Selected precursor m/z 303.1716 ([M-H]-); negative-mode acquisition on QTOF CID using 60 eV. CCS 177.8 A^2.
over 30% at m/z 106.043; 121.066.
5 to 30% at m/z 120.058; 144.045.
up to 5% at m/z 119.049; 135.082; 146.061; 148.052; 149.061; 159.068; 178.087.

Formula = C17H24N2O3
Smiles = CCc1ccc(C(=O)N(C)CC2CCN(C(C)=O)C2)c(O)c1
